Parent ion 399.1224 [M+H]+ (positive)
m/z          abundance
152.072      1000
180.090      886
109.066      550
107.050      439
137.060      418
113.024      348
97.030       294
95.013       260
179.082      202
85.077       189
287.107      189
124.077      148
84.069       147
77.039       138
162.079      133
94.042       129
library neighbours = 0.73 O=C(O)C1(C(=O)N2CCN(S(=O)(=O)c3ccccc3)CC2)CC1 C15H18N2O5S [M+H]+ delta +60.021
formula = C17H22N2O7S
smiles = c1(OC)ccc(OC)cc1S(=O)(=O)N1CCN(C(=O)C2(C(=O)O)CC2)CC1
instrument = Bruker timsTOF Pro 2
collision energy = 40 eV
ccs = 187.5
